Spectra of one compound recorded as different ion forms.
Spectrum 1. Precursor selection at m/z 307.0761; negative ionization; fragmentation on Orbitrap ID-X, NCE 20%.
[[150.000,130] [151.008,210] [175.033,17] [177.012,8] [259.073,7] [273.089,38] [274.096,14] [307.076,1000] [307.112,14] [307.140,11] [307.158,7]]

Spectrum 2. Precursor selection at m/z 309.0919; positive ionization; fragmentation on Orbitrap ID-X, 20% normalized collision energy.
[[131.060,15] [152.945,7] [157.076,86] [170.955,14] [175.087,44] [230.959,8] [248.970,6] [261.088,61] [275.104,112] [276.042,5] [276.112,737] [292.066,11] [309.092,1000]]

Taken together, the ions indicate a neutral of 308.0834 from 307.0761 as [M-H]-; 308.0846 from 309.0919 as [M+H]+.
Question: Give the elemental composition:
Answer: C15H12N6S
Question: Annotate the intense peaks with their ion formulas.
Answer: from the [M+H]+ precursor, 157.076 C10H9N2+
Question: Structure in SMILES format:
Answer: Cc1nc2ccccc2nc1CSc1ncnc2nc[nH]c12
